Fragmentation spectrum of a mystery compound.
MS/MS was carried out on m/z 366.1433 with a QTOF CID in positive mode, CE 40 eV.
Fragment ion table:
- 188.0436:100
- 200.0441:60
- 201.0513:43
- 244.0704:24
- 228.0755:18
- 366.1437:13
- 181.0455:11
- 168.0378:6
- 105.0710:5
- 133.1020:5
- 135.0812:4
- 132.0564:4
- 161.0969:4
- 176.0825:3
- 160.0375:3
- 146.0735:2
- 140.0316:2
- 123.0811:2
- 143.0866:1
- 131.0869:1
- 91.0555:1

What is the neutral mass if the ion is [M+H]+? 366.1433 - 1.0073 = 365.1360 Da.
formula_candidates=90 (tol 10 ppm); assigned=C18H18F3N3O2; error=+2.5 ppm; rdbe=10
Main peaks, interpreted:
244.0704 C10H9F3N3O+, loss of C8H10O
228.0755 C10H9F3N3+, loss of C8H10O2
200.0441 C8H5F3N3+, loss of C10H14O2
188.0436 C7H5F3N3+, loss of C11H14O2
Rough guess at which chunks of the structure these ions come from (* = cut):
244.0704 *CC(O)Cn1nc(C(F)(F)F)c2cnccc21
228.0755 *CC(*)Cn1nc(C(F)(F)F)c2cnccc21
200.0441 *Cn1nc(C(F)(F)F)c2cnccc21
188.0436 *n1nc(C(F)(F)F)c2cnccc21
Result: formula C18H18F3N3O2, SMILES Cc1cc(C)cc(OCC(O)Cn2nc(C(F)(F)F)c3cnccc32)c1
